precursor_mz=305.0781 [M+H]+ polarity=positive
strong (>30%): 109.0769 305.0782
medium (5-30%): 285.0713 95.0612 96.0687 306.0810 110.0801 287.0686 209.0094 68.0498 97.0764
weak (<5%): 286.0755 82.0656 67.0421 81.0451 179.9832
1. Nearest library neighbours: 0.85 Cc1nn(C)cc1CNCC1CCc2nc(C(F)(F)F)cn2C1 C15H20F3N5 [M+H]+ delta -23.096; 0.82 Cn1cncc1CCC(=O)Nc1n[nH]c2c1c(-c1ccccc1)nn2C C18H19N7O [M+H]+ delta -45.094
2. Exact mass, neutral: 304.0703
3. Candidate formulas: C12H12ClF3N4 (+1.9 ppm), C12H14F2N2O3S (+4.9 ppm), C13H7F3N6 (+7.9 ppm), C9H21ClN2O3S2 (+8.6 ppm); 67 CHNOPSFCl formulas within 10 ppm
4. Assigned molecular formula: C12H12ClF3N4
5. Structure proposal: c1nc(NCCc2cncn2C)c(Cl)cc1C(F)(F)F
6. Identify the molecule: 3-chloro-N-[2-(1-methyl-1H-imidazol-5-yl)ethyl]-5-(trifluoromethyl)pyridin-2-amine
7. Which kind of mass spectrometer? Bruker timsTOF Pro 2
8. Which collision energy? stepped 20/40/60 eV
9. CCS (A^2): 163.9
